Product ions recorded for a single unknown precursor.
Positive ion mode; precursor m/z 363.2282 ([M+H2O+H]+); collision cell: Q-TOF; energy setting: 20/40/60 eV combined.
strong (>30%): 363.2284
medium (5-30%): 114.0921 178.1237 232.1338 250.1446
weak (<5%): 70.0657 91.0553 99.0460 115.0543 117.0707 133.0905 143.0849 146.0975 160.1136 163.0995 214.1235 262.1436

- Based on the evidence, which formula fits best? C20H28N2O3
- Structure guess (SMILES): CC1(c2ccccc2)CN(C(=O)C2CN(C3CCOCC3)C2)CCO1
